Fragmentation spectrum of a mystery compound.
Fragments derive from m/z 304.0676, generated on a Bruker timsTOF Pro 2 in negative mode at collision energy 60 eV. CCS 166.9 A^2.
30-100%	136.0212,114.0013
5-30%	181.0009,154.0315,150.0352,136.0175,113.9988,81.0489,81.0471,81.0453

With [M-H]- as the ion type, we get M = 304.0676 + 1.0073 = 305.0749.
Of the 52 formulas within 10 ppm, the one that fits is C13H12FN5OS (+0.7 ppm, RDBE 10).
Assigned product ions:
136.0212 C7H3FNO-, loss of C6H8N4S
113.9988 C2H2N4S-, loss of C11H9FNO
Pretty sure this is Nc1nnc(SCc2nc3cc(F)ccc3o2)n1C1CC1 - formula checks out as C13H12FN5OS.
